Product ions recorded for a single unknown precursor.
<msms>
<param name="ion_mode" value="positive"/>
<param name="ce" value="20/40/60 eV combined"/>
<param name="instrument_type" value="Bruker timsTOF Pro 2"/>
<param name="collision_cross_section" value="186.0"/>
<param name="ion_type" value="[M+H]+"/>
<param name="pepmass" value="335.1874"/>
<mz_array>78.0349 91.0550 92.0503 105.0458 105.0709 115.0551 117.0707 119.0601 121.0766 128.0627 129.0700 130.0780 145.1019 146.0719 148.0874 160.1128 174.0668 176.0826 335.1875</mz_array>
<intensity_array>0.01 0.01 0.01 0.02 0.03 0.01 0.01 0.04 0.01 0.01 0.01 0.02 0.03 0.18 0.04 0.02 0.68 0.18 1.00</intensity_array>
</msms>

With [M+H]+ as the ion type, we get M = 335.1874 - 1.0073 = 334.1801.
Filtering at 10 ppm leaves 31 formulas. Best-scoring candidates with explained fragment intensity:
C17H23FN4O2 -1.1 ppm, 97%
C20H22N4O +2.3 ppm, 96%
C17H26N4OS -7.8 ppm, 96%
Parsimony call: C20H22N4O (+2.3 ppm, RDBE 12) beats C17H23FN4O2, which covers the fragments equally but needs more heteroatom kinds.
Consistent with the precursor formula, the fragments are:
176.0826 C9H10N3O+, loss of C11H13N
174.0668 C9H8N3O+, loss of C11H15N
148.0874 C8H10N3+, loss of C12H13NO
146.0719 C8H8N3+, loss of C12H15NO
105.0709 C8H9+, loss of C12H14N4O
Fragmentation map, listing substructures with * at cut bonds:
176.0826 *C(=O)c1cnc2c(c1)c(C)nn2C
174.0668 *C(=O)c1cnc2c(c1)c(C)nn2C
148.0874 *c1cnc2c(c1)c(C)nn2C
146.0719 *c1cnc2c(c1)c(C)nn2C
Formula C20H22N4O - structure Cc1ccccc1C1CCN(C(=O)c2cnc3c(c2)c(C)nn3C)C1.
